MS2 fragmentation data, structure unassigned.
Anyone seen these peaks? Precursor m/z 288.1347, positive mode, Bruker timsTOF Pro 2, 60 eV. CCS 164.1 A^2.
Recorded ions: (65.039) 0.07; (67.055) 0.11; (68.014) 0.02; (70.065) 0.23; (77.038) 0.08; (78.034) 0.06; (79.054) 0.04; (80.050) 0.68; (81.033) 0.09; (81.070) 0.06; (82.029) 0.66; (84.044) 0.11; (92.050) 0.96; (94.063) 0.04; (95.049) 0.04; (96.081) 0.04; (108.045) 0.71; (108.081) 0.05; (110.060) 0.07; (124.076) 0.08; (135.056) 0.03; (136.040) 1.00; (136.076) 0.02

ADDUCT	[M+H]+
NEUTRAL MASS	287.1270
DIAGNOSTIC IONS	70.065 = pyrrolinium (proline/pyrrolidine immonium)
FORMULA	C15H17N3O3
RDBE	9
GROUPS	amide, phenol, pyridine, pyrrolidine
SMILES	c1ncc(C(=O)N2CCCC2c2cc(C)no2)c(O)c1C
